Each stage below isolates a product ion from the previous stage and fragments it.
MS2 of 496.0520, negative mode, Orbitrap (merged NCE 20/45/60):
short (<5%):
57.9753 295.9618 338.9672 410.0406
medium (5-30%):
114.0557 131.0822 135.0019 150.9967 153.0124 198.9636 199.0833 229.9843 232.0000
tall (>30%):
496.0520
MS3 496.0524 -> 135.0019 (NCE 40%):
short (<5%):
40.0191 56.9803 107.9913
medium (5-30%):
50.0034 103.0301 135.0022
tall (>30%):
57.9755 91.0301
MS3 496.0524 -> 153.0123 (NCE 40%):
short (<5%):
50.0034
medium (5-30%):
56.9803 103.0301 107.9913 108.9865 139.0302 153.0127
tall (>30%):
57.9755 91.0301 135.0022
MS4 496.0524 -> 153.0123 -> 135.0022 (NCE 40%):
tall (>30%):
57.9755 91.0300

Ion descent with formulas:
C17H18N7O5S3- -(C11H15N5O5S2)-> C6H3N2S-
C17H18N7O5S3- -(C11H13N5O4S2)-> C6H5N2OS- -(H2O)-> C6H3N2S-
ADDUCT: [M-H]-
FORMULA: C17H19N7O5S3
CLASS: Amino acids, peptides, and analogues
SMILES: c1cc(S(=O)(=O)Nc2ccsc2C(=O)NC(CCCN=C(N)N)C(=O)O)c2nsnc2c1
